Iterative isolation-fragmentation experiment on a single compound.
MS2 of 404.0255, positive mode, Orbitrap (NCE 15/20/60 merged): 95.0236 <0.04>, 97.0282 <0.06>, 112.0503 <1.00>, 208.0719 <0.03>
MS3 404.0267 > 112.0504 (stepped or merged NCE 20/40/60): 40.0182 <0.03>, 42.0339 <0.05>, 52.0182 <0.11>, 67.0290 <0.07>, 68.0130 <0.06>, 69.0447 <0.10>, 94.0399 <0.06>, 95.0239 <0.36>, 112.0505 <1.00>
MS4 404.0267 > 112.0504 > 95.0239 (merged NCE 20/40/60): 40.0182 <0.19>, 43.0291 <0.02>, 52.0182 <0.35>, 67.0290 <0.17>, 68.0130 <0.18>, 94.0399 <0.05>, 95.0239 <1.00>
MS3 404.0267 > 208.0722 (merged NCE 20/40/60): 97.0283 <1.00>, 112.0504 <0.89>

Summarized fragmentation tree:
C9H16N3O11P2+ -(C5H10O10P2)-> C4H6N3O+ -(H3N)-> C4H3N2O+
C9H16N3O11P2+ -(H6O8P2)-> C9H10N3O3+
Adduct: [M+H]+
Formula: C9H15N3O11P2
Np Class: Carbohydrates / Nucleosides / Pyrimidine nucleos(t)ides
Smiles: C(OP(=O)(O)OP(=O)(O)O)C1OC(n2ccc(N)nc2=O)C(O)C1O
Name: Cytidine 5'-diphosphate
Reported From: Homo sapiens
